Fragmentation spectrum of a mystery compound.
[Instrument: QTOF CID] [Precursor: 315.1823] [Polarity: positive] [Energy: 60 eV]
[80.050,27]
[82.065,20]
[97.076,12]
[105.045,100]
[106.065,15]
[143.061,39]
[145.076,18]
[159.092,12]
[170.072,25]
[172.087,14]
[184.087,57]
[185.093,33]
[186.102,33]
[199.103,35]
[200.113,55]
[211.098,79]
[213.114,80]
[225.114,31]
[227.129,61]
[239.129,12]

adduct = [M+H]+
neutral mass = 314.1743
fragments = 213.114 C12H13N4+, 211.098 C12H11N4+, 105.045 C6H5N2+
formula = C17H22N4O2
groups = alcohol, aniline nitrogen, pyridine, pyrimidine
smiles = O1CCN(c2nc(-c3ccncc3)nc(C)c2C)CCC1CO
name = {4-[5,6-dimethyl-2-(pyridin-4-yl)pyrimidin-4-yl]-1,4-oxazepan-7-yl}methanol
